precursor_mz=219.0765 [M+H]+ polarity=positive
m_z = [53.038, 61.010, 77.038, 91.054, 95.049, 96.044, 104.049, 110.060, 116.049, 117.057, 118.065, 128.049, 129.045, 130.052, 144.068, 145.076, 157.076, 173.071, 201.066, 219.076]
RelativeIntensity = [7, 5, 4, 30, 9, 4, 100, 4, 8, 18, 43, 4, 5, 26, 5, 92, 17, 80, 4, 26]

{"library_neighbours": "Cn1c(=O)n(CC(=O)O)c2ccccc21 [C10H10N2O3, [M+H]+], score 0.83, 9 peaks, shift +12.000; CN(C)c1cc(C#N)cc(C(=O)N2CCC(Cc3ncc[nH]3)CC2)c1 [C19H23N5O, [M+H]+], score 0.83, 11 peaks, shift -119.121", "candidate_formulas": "C11H10N2O3 (+0.4 ppm), C9H12F2N2S (+1.4 ppm), C8H14ClF3O (+3.2 ppm), C8H11FN2O4 (-4.9 ppm); 7 CHNOPSFCl formulas within 5 ppm", "formula": "C11H10N2O3", "fragments": "173.071 C10H9N2O+, 157.076 C10H9N2+, 145.076 C9H9N2+, 144.068 C9H8N2+, 130.052 C8H6N2+", "rdbe": "8", "smiles": "n1c(C)ccc2c(=O)c(C(=O)O)cn(C)c12", "name": "1,7-dimethyl-4-oxo-1,4-dihydro-1,8-naphthyridine-3-carboxylic acid", "instrument": "Orbitrap ID-X", "collision_energy": "60% (normalized)"}
